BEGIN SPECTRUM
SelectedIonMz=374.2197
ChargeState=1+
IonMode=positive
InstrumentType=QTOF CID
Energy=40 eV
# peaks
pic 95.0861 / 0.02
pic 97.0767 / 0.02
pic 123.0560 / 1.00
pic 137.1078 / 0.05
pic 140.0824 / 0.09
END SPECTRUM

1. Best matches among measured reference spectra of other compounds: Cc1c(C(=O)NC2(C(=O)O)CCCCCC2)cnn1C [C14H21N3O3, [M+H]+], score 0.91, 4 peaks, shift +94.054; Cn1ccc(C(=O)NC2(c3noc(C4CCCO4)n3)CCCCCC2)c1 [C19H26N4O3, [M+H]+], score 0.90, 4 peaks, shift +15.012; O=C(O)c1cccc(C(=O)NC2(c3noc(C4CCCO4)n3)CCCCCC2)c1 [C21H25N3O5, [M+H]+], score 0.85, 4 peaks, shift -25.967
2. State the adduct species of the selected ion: [M+H]+
3. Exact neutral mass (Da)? 373.2114
4. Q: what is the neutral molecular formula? C19H27N5O3
5. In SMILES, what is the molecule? Cc1c(C(=O)NC2(c3noc(C4CCOC4)n3)CCCCCC2)cnn1C
